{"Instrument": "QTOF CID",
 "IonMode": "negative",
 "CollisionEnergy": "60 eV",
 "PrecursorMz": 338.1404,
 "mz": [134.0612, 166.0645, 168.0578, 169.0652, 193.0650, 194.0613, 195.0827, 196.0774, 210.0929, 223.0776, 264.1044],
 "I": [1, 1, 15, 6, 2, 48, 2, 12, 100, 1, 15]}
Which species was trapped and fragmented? [M-H]-
Mass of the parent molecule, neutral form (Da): 339.1471
Major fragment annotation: 264.1044 C17H14NO2-, 210.0929 C14H12NO-, 196.0774 C13H10NO-, 194.0613 C13H8NO-, 168.0578 C12H8O-
Write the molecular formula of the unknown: C20H21NO4
DBE: 11
Putative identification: 1-[(1-{2'-methoxy-[1,1'-biphenyl]-4-yl}ethyl)carbamoyl]cyclopropane-1-carboxylic acid
Inferred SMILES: COc1ccccc1-c1ccc(C(C)NC(=O)C2(C(=O)O)CC2)cc1
